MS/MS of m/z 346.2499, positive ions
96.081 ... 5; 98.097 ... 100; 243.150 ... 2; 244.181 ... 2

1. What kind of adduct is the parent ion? [M+H]+
2. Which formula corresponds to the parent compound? C20H31N3O2
3. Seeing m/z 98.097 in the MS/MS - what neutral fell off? C14H20N2O2
4. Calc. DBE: 7
5. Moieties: amide; aniline nitrogen; benzene ring; piperidine
6. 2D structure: C1(CNc2ccc(C)c(NC(C)=O)c2)CCN(C(=O)C(C)(C)C)CC1
7. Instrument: Bruker timsTOF Pro 2
8. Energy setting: 40 eV
9. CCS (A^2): 179.6
